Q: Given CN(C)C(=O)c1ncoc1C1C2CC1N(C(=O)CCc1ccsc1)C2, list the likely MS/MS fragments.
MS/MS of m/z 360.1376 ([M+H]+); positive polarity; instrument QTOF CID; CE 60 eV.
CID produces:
strong (>30%): 97.011 110.024 134.025
medium (5-30%): 77.039 78.034 79.055 92.050 104.050 106.029 120.045 132.045 150.055 177.066 179.083
weak (<5%): 68.050 72.045 80.050 94.065 122.061 155.083
